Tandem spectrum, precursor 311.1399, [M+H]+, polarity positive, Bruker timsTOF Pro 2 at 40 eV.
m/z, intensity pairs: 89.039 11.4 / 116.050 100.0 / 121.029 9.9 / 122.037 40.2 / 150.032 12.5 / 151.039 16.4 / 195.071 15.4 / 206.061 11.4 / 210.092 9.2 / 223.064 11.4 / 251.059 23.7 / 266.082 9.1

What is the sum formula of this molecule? C18H18N2O3
Write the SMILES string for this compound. COc1cccc(C(=O)N(C)C)c1OCc1ccccc1C#N
Annotated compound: 2-[(2-cyanophenyl)methoxy]-3-methoxy-N,N-dimethylbenzamide
